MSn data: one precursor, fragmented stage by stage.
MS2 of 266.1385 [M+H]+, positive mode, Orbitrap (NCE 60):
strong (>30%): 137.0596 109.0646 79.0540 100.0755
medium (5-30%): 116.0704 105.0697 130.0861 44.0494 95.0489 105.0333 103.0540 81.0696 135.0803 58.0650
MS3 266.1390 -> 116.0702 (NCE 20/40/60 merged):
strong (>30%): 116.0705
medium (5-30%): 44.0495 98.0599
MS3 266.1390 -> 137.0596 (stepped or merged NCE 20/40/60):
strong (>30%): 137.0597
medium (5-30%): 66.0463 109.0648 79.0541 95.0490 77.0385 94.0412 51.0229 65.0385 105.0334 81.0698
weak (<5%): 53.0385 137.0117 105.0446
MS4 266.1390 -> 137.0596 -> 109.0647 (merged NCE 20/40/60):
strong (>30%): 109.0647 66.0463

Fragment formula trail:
C14H20NO4+ -(C9H10O2)-> C5H10NO2+
C14H20NO4+ -(C6H11NO2)-> C8H9O2+ -(CO)-> C7H9O+
1. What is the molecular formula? C14H19NO4
2. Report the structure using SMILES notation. OC1CN(CC2Cc3cc(OC)ccc3O2)CC1O
